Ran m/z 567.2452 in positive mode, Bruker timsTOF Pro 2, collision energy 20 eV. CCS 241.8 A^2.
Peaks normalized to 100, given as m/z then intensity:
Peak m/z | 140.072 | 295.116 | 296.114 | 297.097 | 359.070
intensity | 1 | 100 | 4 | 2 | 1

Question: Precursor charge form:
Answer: [2M+Na]+
Question: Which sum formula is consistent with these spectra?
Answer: C14H16N4O2
Question: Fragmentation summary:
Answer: 295.116 C14H16N4NaO2+
Question: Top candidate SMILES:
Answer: COC1CCN(C(=O)c2ccc(-n3ccnn3)cc2)C1
